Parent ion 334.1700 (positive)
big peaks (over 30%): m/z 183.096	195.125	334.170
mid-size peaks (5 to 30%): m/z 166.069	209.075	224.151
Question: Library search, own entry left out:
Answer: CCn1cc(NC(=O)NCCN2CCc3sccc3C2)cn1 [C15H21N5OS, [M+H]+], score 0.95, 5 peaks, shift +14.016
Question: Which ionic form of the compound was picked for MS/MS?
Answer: [M+H]+
Question: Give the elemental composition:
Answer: C16H23N5OS
Question: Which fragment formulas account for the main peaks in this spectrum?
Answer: 224.151 C10H18N5O+, 195.125 C9H15N4O+, 183.096 C9H15N2S+
Question: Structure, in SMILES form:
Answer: CCCn1cc(NC(=O)NCCN2CCc3sccc3C2)cn1
Question: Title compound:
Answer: 3-(1-propyl-1H-pyrazol-4-yl)-1-(2-{4H,5H,6H,7H-thieno[3,2-c]pyridin-5-yl}ethyl)urea
Question: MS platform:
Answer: Bruker timsTOF Pro 2
Question: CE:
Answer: 20 eV
Question: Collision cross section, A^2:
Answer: 187.9
